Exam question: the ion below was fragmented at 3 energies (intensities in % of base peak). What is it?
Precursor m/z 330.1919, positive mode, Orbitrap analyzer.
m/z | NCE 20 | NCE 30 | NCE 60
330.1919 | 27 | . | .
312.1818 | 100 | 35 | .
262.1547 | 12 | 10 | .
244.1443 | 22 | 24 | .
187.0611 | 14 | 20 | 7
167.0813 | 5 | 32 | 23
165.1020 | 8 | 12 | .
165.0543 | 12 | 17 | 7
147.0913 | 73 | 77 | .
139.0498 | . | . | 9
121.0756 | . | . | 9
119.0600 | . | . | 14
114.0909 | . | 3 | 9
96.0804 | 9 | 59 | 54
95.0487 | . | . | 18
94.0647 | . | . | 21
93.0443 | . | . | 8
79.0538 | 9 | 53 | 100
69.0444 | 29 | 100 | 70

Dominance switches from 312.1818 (C17H22N5O+) to 79.0538 (C6H7+) across the collision energy range.
ADDUCT	[M+H]+
FRAGMENTS	312.1818 C17H22N5O+; 262.1547 C14H20N3O2+; 244.1443 C14H18N3O+; 165.1020 C9H13N2O+; 147.0913 C9H11N2+; 119.0600 C7H7N2+; 96.0804 C6H10N+; 95.0487 C6H7O+
FORMULA	C17H23N5O2
SMILES	N(C(=O)c1[nH]ncc1C1CCC1)C1CC(Cn2cccn2)CC1O
